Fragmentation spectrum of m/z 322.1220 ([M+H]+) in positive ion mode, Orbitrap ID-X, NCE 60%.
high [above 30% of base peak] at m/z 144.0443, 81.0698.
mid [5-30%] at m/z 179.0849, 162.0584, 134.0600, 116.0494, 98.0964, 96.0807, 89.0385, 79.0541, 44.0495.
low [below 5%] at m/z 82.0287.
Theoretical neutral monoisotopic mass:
321.1147
Looking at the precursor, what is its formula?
C15H20N3O3S+
Identify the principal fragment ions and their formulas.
144.0443 C9H6NO+, 116.0494 C8H6N+, 81.0698 C6H9+
Looking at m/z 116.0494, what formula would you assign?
C8H6N+
Which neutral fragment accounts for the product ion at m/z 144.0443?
C6H14N2O2S
Candidate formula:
C15H19N3O3S
Total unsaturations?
8
Which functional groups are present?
amide; sulfonamide; benzene ring; indole; piperidine
Tentative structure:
NS(=O)(=O)CC1CCCN(C(=O)c2cc3ccccc3[nH]2)C1
